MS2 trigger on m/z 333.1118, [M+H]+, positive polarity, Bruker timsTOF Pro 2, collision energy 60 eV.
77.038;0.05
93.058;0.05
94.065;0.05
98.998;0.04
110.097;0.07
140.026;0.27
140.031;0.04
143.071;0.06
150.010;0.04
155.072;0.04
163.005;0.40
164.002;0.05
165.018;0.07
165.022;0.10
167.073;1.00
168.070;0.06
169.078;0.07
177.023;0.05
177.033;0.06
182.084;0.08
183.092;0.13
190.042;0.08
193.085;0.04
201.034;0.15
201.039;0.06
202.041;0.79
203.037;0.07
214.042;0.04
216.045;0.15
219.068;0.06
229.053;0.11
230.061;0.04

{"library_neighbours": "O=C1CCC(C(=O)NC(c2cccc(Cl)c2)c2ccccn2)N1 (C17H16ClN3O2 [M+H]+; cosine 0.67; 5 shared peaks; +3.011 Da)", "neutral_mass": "332.1040", "candidate_formulas": "C8H19Cl2FN8O (+0.7 ppm), C16H17ClN4O2 (+1.6 ppm), C9H11F3N10O (-7.3 ppm); 81 CHNOPSFCl formulas within 10 ppm", "formula": "C16H17ClN4O2", "precursor_ion": "C16H18ClN4O2+", "fragments": "202.041 C12H9ClN+, 183.092 C12H11N2+, 167.073 C12H9N+, 163.005 C8H4ClN2+, 140.026 C7H7ClN+", "smiles": "CC1(C2CCN(c3c(Cl)cccc3C#N)CC2)NC(=O)NC1=O", "name": "3-chloro-2-[4-(4-methyl-2,5-dioxoimidazolidin-4-yl)piperidin-1-yl]benzonitrile"}
